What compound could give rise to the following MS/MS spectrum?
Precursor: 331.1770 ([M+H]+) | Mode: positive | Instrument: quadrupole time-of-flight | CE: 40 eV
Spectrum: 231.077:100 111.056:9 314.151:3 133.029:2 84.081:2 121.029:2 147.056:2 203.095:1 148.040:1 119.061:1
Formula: C17H22N4O3
Rdbe: 9
Groups: amide; secondary amine; benzene ring; pyrrolidine
Smiles: CCc1nc(COc2ccc(C(=O)NCC3CCCN3)cc2)no1
